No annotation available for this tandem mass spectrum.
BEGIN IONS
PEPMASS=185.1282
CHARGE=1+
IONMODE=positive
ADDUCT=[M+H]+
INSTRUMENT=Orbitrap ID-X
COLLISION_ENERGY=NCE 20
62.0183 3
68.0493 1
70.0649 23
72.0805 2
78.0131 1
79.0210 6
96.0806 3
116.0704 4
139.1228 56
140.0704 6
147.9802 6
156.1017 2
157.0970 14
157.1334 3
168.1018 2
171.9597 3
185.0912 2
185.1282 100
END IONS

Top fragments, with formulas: 157.0970 C7H13N2O2+, 140.0704 C7H10NO2+, 139.1228 C8H15N2+, 116.0704 C5H10NO2+, 70.0649 C4H8N+. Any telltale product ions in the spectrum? 70.0649 = pyrrolinium (proline/pyrrolidine immonium). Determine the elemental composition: C9H16N2O2. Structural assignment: O=C(O)C1CCCN1C1CCNC1.
